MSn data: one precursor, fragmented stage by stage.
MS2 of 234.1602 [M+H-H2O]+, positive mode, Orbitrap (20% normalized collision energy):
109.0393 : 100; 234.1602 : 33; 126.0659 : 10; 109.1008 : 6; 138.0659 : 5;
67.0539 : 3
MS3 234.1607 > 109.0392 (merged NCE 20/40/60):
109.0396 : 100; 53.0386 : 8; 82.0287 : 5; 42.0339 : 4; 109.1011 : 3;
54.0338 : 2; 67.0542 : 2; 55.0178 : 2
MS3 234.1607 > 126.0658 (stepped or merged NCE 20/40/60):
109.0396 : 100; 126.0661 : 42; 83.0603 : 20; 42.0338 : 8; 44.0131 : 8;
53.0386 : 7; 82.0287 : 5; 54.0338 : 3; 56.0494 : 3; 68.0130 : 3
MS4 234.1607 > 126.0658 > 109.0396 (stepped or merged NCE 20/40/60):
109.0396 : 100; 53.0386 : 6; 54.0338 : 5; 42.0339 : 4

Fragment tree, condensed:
C13H20N3O+ -(C8H15N)-> C5H5N2O+
C13H20N3O+ -(C8H12)-> C5H8N3O+ -(H3N)-> C5H5N2O+
1. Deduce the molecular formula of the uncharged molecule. C13H21N3O2
2. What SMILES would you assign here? Cn1cc(C(=O)NCC2(O)CCCCCC2)cn1
